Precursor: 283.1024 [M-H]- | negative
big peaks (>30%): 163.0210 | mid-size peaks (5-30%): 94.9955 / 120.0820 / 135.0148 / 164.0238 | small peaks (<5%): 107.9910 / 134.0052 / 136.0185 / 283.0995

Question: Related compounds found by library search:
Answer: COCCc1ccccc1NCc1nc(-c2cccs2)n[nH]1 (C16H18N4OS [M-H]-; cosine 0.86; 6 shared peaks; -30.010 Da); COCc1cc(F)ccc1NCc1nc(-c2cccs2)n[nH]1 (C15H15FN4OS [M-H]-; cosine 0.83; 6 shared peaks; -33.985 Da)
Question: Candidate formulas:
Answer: C15H16N4S (+0.4 ppm), C13H23Cl2FO (-4.7 ppm), C7H12F4N8 (-8.5 ppm); 30 CHNOPSFCl formulas within 10 ppm
Question: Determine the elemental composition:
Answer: C15H16N4S
Question: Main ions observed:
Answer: 163.0210 C7H5N3S-, 120.0820 C8H10N-
Question: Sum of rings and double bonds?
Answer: 10
Question: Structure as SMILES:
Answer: c1c(C)ccc(C)c1NCc1nc(-c2cccs2)n[nH]1
Question: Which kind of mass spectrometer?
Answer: Bruker timsTOF Pro 2
Question: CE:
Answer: 40 eV
Question: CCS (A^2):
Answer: 174.6
